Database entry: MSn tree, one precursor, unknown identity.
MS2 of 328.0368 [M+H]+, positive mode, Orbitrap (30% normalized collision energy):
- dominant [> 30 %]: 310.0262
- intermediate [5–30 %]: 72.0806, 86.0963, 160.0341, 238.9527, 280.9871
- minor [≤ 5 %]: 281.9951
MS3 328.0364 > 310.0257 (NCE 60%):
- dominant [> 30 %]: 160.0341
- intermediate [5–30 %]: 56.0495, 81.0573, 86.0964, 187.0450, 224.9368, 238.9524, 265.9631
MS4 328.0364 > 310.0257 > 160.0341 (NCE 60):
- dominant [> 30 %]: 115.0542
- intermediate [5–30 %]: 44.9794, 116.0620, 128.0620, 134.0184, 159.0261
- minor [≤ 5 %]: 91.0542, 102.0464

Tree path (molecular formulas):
C14H19BrNOS+ -(H2O)-> C14H17BrNS+ -(C4H9BrN)-> C10H8S+
Question: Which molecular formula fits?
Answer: C14H18BrNOS
Question: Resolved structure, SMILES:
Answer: CCN(CC)CC(O)c1cc2cc(Br)ccc2s1
